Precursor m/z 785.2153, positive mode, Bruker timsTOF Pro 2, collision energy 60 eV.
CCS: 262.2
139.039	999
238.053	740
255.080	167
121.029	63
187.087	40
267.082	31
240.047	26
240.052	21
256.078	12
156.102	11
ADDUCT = [2M+H]+
FORMULA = C18H20N2O6S
FRAGMENTS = 255.080 C11H15N2O3S+, 238.053 C11H12NO3S+, 187.087 C11H11N2O+, 139.039 C7H7O3+, 121.029 C7H5O2+
GROUPS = carboxylic acid; amide; aniline nitrogen; sulfonamide; benzene ring; furan
SMILES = Cc1oc(CNC(=O)c2ccc3c(c2)CC(C)N3S(C)(=O)=O)cc1C(=O)O
